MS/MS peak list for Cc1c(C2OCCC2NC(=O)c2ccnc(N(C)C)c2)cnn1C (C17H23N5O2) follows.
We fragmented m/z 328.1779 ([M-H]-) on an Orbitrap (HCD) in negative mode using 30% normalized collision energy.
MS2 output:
>30%	328.179 [C17H22N5O2-], 298.169 [C16H20N5O-]
5-30%	163.088 [C9H11N2O-], 41.998 [CNO-], 164.084 [C8H10N3O-], 257.140, 280.157 [C16H18N5-]
